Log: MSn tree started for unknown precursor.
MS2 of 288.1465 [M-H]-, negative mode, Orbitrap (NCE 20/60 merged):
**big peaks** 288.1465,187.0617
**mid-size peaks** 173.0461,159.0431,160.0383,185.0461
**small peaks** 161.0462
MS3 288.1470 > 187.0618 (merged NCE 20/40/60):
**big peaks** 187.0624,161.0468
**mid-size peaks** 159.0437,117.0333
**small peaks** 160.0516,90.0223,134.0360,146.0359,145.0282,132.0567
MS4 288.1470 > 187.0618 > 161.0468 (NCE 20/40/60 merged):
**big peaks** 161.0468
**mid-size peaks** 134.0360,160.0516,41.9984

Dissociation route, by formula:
C14H18N5O2- -(C5H11NO)-> C9H7N4O- -(C2H2)-> C7H5N4O-
1. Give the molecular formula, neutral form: C14H19N5O2
2. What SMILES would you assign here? COCCN1CCN(c2nccc3c(=O)[nH]cnc23)CC1
